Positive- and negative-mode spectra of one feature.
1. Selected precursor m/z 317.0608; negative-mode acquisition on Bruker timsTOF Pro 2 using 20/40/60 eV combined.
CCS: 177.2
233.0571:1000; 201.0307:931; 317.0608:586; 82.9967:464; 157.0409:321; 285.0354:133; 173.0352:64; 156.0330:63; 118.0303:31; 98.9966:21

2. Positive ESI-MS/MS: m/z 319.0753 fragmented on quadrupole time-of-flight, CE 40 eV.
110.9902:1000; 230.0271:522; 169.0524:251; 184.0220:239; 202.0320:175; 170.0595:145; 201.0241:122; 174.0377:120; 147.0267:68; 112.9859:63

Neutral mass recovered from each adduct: 318.0681 from 317.0608 as [M-H]-, 318.0680 from 319.0753 as [M+H]+.
{"formula": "C15H14N2O4S", "fragments": "from the [M+H]+ precursor, 230.0271 C12H8NO2S+; 202.0320 C11H8NOS+; 184.0220 C11H6NS+; 174.0377 C10H8NS+; 110.9902 C5H3OS+", "smiles": "COC(=O)CNC(=O)c1cccc(NC(=O)c2cccs2)c1", "name": "methyl 2-{[3-(thiophene-2-amido)phenyl]formamido}acetate"}
